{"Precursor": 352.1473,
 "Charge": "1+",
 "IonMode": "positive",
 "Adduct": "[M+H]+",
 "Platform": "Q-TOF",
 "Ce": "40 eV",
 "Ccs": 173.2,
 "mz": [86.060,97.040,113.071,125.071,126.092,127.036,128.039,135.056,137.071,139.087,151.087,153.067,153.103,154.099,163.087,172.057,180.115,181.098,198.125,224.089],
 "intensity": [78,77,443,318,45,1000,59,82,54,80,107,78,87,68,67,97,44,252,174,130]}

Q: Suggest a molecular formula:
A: C17H19F2N3O3
Q: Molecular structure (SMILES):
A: c1cc(F)c(F)c(CC(=O)NC2COCC2Oc2cnn(CC)c2)c1
